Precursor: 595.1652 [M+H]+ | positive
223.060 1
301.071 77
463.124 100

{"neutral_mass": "594.1585", "candidate_formulas": "C27H30O15 (-0.9 ppm), C21H29ClF2N8O6S (-1.4 ppm), C19H40Cl2F3N4O3PS2 (-4.9 ppm); 453 CHNOPSFCl formulas within 5 ppm", "formula": "C27H30O15", "neutral_losses": "C5H8O4 (an anhydropentose) to 463.124", "np_class": "Shikimates and Phenylpropanoids / Coumarins / Simple coumarins", "smiles": "c1cc(O)c(O)cc1-c1cc(=O)oc2cc(OC)cc(OC3OC(COC4OCC(O)(CO)C4O)C(O)C(O)C3O)c12", "reported_from": "Hintonia standleyana, Hintonia latiflora", "instrument": "Orbitrap ID-X", "collision_energy": "NCE 15%"}
